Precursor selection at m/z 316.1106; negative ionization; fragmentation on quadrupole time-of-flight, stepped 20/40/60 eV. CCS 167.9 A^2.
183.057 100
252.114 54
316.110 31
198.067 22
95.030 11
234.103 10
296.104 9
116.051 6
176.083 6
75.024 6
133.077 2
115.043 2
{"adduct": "[M-H]-", "formula": "C16H16FN3O3", "fragments": "296.104 C16H14N3O3-, 252.114 C15H14N3O-, 234.103 C15H12N3-, 198.067 C11H8N3O-, 176.083 C9H10N3O-, 116.051 C8H6N-, 95.030 C6H4F-, 75.024 C6H3-", "rdbe": "10", "smiles": "O=C(O)c1cn[nH]c1C1CCCCN1C(=O)c1ccccc1F"}
